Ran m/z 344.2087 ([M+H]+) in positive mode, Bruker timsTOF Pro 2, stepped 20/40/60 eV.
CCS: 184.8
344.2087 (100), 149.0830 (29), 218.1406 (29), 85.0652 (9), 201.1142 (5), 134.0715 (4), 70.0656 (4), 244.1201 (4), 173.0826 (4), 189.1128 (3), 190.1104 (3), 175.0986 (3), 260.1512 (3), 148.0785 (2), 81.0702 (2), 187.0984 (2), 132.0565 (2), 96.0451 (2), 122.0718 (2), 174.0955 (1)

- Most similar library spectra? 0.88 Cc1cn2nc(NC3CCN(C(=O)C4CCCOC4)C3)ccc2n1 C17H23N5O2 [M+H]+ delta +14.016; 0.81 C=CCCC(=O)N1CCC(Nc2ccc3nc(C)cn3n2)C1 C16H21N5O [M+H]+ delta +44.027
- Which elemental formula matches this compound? C18H25N5O2
- Putative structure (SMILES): Cc1cn2nc(NC3CCN(C(=O)CC4CCCCO4)C3)ccc2n1
- Name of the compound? 1-[3-({2-methylimidazo[1,2-b]pyridazin-6-yl}amino)pyrrolidin-1-yl]-2-(oxan-2-yl)ethan-1-one
